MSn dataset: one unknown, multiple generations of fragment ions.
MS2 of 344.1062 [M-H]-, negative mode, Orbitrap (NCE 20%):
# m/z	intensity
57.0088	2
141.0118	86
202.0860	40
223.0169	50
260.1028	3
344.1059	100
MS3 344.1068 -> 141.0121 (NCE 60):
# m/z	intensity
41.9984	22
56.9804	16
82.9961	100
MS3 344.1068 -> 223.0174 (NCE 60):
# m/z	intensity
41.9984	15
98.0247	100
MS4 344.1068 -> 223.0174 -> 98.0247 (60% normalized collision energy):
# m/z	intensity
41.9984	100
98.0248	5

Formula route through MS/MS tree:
C17H18N3O3S- -(C12H13NO2)-> C5H5N2OS-
C17H18N3O3S- -(C8H11N)-> C9H7N2O3S- -(C5H3NOS)-> C4H4NO2-
Identify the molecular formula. C17H19N3O3S. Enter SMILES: Cc1ccc(NC(=O)CCC(=O)NNC(=O)c2cccs2)cc1C.
